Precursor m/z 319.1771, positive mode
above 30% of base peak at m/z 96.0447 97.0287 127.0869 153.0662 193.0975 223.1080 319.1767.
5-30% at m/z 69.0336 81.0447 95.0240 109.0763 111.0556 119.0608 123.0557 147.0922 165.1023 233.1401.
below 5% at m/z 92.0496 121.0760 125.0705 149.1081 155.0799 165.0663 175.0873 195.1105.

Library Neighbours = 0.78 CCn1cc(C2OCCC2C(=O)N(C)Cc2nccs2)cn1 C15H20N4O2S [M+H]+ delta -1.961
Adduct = [M+H]+
Formula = C16H22N4O3
Smiles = CCn1nccc1C1OCCC1C(=O)N(C)Cc1cc(C)on1
Name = (2R,3R)-2-(1-ethyl-1H-pyrazol-5-yl)-N-methyl-N-[(5-methyl-1,2-oxazol-3-yl)methyl]oxolane-3-carboxamide
Instrument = Bruker timsTOF Pro 2
Collision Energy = stepped 20/40/60 eV
Ccs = 170.8
